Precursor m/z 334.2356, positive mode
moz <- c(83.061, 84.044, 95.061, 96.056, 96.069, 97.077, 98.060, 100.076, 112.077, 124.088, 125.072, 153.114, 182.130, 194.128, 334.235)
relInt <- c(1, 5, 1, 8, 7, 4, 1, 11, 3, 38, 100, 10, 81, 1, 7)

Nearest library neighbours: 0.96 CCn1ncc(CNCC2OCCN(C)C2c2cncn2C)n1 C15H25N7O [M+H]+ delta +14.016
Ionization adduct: [M+H]+
Neutral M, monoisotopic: 333.2277
Give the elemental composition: C16H27N7O
Formula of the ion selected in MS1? C16H28N7O+
Structure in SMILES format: CCn1nc(C)c(CNCC2OCCN(C)C2c2cncn2C)n1
Instrument: Bruker timsTOF Pro 2
Which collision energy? stepped 20/40/60 eV
Collision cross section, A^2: 176.6
